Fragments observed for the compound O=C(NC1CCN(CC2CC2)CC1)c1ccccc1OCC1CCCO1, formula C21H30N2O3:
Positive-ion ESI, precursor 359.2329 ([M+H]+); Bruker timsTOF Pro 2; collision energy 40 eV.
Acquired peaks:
359.234 | 20% C21H31N2O3+
205.086 | 11% C12H13O3+
187.076 | 33% C12H11O2+
159.081 | 17% C11H11O+
159.045 | 19% C10H7O2+
145.066 | 11% C10H9O+
138.129 | 89% C9H16N+
123.045 | 53% C7H7O2+
121.029 | 17% C7H5O2+
87.045 | 16% C4H7O2+
84.082 | 20% C5H10N+
83.051 | 100% C5H7O+
